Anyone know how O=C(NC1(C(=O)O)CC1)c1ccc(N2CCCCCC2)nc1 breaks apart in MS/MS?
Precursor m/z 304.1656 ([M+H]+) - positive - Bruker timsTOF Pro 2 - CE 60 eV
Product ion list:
Mass  Relative intensity  label
78.034  19  C5H4N+
106.055  52  C6H6N2+
119.062  14  C7H7N2+
121.040  15  C6H5N2O+
133.040  14  C7H5N2O+
133.076  42  C8H9N2+
135.056  19  C7H7N2O+
147.092  25  C9H11N2+
160.051  29  C8H6N3O+
175.123  49  C11H15N2+
176.131  100  C11H16N2+
188.083  20  C10H10N3O+
